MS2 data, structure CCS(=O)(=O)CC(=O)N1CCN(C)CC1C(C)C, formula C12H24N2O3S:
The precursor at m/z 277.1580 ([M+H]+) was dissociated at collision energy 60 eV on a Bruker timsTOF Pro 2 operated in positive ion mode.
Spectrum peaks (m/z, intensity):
BEGIN PEAKS
69.0704	5% (C5H9+)
70.0649	3% (C4H8N+)
82.0672	3% (C5H8N+)
84.0818	2% (C5H10N+)
85.0527	100% (C4H7NO+)
98.0842	5% (C5H10N2+)
98.0969	6% (C6H12N+)
100.0396	10%
100.1125	7% (C6H14N+)
112.1125	3% (C7H14N+)
178.0552	2% (C6H12NO3S+)
END PEAKS
